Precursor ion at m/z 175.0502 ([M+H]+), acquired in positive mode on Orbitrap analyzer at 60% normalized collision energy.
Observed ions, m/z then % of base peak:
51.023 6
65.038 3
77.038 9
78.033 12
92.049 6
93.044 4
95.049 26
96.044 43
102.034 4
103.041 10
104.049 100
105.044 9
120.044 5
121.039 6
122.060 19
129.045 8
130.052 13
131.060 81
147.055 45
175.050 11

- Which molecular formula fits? C9H6N2O2
- Losses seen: CO (carbon monoxide) to 147.055, CO2 (carbon dioxide) to 131.060, CH2O2 (formic acid (or H2O + CO)) to 129.045
- Assigned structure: O=C(O)c1ccnc2ncccc12
